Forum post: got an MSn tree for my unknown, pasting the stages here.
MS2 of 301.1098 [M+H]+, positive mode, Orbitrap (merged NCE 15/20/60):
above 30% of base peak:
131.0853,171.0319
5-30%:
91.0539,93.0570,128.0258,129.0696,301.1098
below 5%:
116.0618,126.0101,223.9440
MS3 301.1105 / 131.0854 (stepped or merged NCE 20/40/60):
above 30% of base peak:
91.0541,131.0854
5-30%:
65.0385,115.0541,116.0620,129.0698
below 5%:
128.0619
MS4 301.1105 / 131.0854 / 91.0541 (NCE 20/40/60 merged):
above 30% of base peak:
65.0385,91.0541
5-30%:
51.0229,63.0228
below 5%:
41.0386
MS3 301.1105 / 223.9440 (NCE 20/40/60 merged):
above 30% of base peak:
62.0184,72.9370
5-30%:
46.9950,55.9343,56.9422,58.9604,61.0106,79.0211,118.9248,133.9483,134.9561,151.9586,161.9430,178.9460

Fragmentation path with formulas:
C17H18ClN2O+, minus C7H7ClN2O gives C10H11+, minus C3H4 gives C7H7+
Anyone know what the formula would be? C17H17ClN2O. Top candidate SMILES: O=C(Nc1ccc(Cl)cc1)NC1CCCc2ccccc21.
